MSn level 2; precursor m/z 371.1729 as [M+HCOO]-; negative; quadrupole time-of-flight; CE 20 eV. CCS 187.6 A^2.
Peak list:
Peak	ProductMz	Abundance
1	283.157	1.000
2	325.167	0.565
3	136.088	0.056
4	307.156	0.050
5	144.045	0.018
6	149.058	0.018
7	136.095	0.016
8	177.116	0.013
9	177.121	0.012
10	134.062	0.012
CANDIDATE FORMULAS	C9H24FN8O2P (+1.0 ppm), C18H22N4O2 (+1.3 ppm), C15H26ClF3N2 (+3.2 ppm), C13H22F4N4O (+5.3 ppm), C13H28FN2O4P (-7.3 ppm); 34 CHNOPSFCl formulas within 10 ppm
FORMULA	C18H22N4O2
FRAGMENTS	325.167 C18H21N4O2-; 307.156 C18H19N4O-; 283.157 C16H19N4O-; 136.088 C7H10N3-
SMILES	CC(C)c1nccc(NCCN2Cc3ccccc3OCC2=O)n1
